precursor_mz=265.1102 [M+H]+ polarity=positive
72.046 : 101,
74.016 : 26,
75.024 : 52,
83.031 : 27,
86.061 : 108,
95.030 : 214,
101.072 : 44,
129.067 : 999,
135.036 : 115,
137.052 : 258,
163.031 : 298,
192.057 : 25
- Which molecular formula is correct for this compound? C12H13FN4O2
- Degree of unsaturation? 8
- Notes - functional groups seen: amide; benzene ring; aryl fluoride
- Which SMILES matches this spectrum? n1c(-c2ccc(F)cc2)noc1NCC(=O)N(C)C
- Instrument: Bruker timsTOF Pro 2
- Which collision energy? 20/40/60 eV combined
- Collision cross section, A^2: 159.3
